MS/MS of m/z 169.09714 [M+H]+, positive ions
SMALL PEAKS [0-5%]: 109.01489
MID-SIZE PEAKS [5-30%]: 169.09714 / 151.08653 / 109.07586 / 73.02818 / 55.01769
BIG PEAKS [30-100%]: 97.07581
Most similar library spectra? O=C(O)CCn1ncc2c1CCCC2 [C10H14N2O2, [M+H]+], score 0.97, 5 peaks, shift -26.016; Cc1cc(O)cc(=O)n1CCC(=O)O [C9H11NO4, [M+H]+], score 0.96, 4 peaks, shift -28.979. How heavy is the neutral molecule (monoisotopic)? 168.0899. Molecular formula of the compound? C8H12N2O2. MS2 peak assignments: 151.08653 C8H11N2O+; 109.07586 C6H9N2+; 97.07581 C5H9N2+; 73.02818 C3H5O2+; 55.01769 C3H3O+. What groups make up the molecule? carboxylic acid; pyrazole. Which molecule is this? 3-(3,5-dimethyl-1H-pyrazol-1-yl)propanoic acid. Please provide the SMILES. Cc1cc(C)nn1CCC(=O)O. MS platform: Orbitrap ID-X. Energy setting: NCE 30%.
